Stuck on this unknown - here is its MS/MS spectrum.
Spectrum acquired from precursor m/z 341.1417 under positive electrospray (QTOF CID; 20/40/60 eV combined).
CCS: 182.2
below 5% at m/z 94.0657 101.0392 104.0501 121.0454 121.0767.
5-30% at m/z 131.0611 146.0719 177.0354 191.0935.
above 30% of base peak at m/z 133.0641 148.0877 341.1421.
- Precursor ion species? [M+H]+
- Exact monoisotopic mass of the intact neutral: 340.1336
- Ion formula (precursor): C18H18FN4O2+
- Give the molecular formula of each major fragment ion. 177.0354 C10H6FO2+, 133.0641 C9H9O+, 121.0454 C8H6F+
- Which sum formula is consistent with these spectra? C18H17FN4O2
- Equivalents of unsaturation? 12
- Groups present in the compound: amide, aniline nitrogen, benzene ring, pyrrolidine, furan, aryl fluoride
- What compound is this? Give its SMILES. C(=O)(c1oc2ccc(F)cc2c1C)N1CCCC1c1ccc(N)nn1
